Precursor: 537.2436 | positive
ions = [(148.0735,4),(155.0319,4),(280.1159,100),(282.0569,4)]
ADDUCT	[2M+Na]+
FORMULA	C12H19NO5
FRAGMENTS	280.1159 C12H19NNaO5+; 148.0735 C7H11NNaO+
SMILES	O=C(C1COCCO1)N1CCCCC1CC(=O)O
INSTRUMENT	Bruker timsTOF Pro 2
COLLISION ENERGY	40 eV
CCS	214.7
